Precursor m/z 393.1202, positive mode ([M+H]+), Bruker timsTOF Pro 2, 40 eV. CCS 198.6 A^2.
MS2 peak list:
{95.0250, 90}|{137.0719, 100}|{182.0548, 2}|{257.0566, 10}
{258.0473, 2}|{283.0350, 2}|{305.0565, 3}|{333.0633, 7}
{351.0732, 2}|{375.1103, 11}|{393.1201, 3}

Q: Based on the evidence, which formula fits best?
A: C18H18F2N4O2S
Q: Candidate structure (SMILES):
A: Cc1sc(NC(=O)c2ccn(C(C)C)n2)nc1-c1ccc(OC(F)F)cc1
